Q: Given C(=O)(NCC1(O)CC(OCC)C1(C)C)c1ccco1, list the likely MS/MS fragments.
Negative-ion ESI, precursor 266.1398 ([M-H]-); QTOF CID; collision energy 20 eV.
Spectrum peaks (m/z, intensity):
- High, > 30 %: 198.1139; 266.1409
- Mid, 5–30 %: 220.0978; 151.0274
- Low, ≤ 5 %: 126.0555; 152.0722; 199.1328; 194.0807
